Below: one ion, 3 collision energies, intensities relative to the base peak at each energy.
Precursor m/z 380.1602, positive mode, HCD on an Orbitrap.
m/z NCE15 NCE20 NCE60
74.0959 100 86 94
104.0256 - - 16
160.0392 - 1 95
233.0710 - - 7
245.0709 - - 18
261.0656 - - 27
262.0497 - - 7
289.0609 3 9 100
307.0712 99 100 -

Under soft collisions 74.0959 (C4H12N+) leads; under hard collisions 289.0609 (C17H9N2O3+) leads.
Q: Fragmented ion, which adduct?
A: [M+H]+
Q: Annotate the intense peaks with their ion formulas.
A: 307.0712 C17H11N2O4+; 289.0609 C17H9N2O3+; 261.0656 C16H9N2O2+; 160.0392 C9H6NO2+; 104.0256 C7H4O+; 74.0959 C4H12N+
Q: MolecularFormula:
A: C21H21N3O4
Q: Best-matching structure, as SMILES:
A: CCN(CC)C(=O)c1ccccc1NC(=O)CN1C(=O)c2ccccc2C1=O
